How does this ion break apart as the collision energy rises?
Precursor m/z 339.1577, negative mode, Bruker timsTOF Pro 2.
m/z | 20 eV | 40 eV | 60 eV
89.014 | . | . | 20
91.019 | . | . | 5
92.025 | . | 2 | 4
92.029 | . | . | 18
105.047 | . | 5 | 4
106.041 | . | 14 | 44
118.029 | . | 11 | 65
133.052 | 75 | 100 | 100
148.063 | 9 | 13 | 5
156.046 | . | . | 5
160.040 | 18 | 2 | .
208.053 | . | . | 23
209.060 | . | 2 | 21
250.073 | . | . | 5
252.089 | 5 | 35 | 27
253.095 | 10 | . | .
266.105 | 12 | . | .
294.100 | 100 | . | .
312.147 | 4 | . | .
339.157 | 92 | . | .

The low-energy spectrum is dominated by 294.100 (C15H12N5O2-), the high-energy spectrum by 133.052 (C6H5N4-).
Adduct: [M-H]-
Fragments: 294.100 C15H12N5O2-; 266.105 C14H12N5O-; 252.089 C13H10N5O-; 160.040 C9H6NO2-; 148.063 C6H6N5-; 133.052 C6H5N4-; 118.029 C7H4NO-; 92.029 C6H4O-
Formula: C17H20N6O2
Smiles: Cc1nc2ccc(NCc3cccc(OCC(=O)N(C)C)c3)nn2n1
